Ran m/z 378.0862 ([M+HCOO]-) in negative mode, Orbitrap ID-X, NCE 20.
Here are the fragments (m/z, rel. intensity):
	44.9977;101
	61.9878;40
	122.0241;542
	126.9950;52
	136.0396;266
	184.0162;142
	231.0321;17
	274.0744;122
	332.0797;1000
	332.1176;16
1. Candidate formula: C16H16ClN3O3
2. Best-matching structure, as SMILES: c1ccc(Cl)c(OCC(=O)NCCNC(=O)c2cccnc2)c1
